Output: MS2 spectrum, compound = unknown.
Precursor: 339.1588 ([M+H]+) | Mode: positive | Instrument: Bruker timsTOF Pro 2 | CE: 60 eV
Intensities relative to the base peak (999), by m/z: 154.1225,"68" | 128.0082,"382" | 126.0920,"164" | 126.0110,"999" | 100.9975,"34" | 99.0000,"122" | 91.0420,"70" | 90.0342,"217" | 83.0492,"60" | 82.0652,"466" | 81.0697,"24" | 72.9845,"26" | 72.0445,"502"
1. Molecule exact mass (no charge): 338.1510
2. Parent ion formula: C16H24ClN4O2+
3. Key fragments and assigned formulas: 126.0920 C7H12NO+, 126.0110 C6H5ClN+, 90.0342 C6H4N+, 82.0652 C5H8N+, 72.0445 C3H6NO+
4. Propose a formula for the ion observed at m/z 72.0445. C3H6NO+
5. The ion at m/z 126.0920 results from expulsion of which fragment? C9H12ClN3O
6. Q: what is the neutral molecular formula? C16H23ClN4O2
7. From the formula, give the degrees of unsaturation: 7
8. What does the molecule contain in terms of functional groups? amide; urea; pyridine; piperidine; aryl chloride
9. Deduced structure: CN(C)C(=O)CC1CCN(C(=O)NCc2ccc(Cl)cn2)CC1
